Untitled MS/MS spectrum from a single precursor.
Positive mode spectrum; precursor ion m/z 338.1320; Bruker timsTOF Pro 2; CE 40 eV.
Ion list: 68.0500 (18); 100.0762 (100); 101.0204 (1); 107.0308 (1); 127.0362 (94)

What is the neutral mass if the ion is [M+H]+? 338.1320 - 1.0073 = 337.1247 Da.
Elemental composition C16H17F2N3O3 (+2.7 ppm, RDBE 9), picked from 59 formulas within 10 ppm.
Interpreting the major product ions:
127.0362 C7H5F2+, loss of C9H13N3O3
100.0762 C5H10NO+, loss of C11H8F2N2O2
68.0500 C4H6N+, loss of C12H12F2N2O3
Assign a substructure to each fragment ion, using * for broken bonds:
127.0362 *Cc1cc(F)ccc1F
100.0762 *C1CC(OC)CN1*
Formula C16H17F2N3O3 - structure COC1CC(c2nc(C)no2)N(C(=O)Cc2cc(F)ccc2F)C1.
